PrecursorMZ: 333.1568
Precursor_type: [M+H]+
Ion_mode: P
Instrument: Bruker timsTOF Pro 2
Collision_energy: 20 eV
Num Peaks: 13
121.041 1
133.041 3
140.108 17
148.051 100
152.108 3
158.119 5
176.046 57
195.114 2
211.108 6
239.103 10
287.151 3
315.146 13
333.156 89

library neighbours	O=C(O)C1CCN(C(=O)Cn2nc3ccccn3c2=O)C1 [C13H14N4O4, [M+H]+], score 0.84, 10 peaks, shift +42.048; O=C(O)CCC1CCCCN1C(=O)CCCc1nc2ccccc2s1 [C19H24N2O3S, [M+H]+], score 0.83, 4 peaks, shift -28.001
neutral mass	332.1485
candidate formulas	C19H19F3N2 (-1.5 ppm), C16H20N4O4 (+3.2 ppm), C14H17FN8O (-4.3 ppm), C11H21ClN8O2 (+5.8 ppm); 49 CHNOPSFCl formulas within 10 ppm
formula	C16H20N4O4
precursor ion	C16H21N4O4+
fragments	176.046 C8H6N3O2+; 148.051 C7H6N3O+; 140.108 C8H14NO+
smiles	O=C(O)CCC1CCCN(C(=O)Cn2nc3ccccn3c2=O)C1
